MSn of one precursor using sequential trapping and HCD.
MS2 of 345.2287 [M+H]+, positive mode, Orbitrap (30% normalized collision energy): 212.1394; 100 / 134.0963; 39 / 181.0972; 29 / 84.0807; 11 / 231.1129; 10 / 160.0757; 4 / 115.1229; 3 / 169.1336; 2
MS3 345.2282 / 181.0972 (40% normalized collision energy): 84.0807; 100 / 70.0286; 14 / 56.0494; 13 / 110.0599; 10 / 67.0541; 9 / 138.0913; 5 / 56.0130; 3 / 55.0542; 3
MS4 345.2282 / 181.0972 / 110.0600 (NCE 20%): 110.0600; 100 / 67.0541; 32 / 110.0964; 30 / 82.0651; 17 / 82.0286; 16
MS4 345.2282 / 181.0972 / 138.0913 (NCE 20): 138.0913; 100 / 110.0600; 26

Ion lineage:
C19H29N4O2+, minus C10H16N2 gives C9H13N2O2+, minus C3H5NO gives C6H8NO+
C19H29N4O2+, minus C10H16N2 gives C9H13N2O2+, minus CHNO gives C8H12NO+
Determine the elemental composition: C19H28N4O2
2D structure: CNC1CCCN(C(=O)CCNC(=O)N2CCc3ccccc3C2)C1
